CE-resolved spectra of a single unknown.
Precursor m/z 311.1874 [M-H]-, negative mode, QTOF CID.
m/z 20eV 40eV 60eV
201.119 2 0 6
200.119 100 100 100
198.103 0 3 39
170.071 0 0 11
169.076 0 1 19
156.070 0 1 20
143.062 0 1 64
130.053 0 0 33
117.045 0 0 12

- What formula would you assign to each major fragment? 200.119 C12H14N3-, 198.103 C12H12N3-, 170.071 C10H8N3-, 169.076 C11H9N2-, 156.070 C10H8N2-, 143.062 C9H7N2-, 130.053 C8H6N2-, 117.045 C7H5N2-
- Chemical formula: C18H24N4O
- What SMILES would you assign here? O=C(NCC1CCC1)N1CCC(c2nc3ccccc3[nH]2)CC1
